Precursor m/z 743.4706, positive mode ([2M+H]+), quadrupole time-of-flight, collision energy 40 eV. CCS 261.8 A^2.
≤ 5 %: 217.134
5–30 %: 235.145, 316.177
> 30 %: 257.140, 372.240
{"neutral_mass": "371.2321", "formula": "C20H29N5O2", "fragments": "372.240 C20H30N5O2+, 257.140 C14H17N4O+, 235.145 C13H19N2O2+", "rdbe": "9", "smiles": "CC(C)(C)n1cc(CNc2ccc(C(=O)N3CCC(CO)CC3)cc2)nn1", "name": "[1-(4-{[(1-tert-butyl-1H-1,2,3-triazol-4-yl)methyl]amino}benzoyl)piperidin-4-yl]methanol"}
